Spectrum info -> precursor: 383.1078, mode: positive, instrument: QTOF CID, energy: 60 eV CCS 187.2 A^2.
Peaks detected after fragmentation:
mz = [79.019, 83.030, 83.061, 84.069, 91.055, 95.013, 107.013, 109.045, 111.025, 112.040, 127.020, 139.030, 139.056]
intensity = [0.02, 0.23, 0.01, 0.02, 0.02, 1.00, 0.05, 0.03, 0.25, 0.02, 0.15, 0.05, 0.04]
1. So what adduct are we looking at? [M+H]+
2. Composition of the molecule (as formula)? C17H19FN2O5S
3. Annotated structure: CCOc1cc(S(=O)(=O)N2CCN(C(=O)c3ccco3)CC2)ccc1F
